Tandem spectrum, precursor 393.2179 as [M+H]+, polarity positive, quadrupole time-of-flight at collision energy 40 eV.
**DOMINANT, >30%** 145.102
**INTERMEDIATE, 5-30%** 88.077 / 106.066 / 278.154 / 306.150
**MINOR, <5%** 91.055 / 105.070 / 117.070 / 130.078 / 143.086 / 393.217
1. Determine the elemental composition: C24H28N2O3
2. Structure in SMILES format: CC1(C(=O)Nc2ccc(CC(=O)N3CCOCC3)cc2)CCCc2ccccc21
3. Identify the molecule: 1-methyl-N-{4-[2-(morpholin-4-yl)-2-oxoethyl]phenyl}-1,2,3,4-tetrahydronaphthalene-1-carboxamide
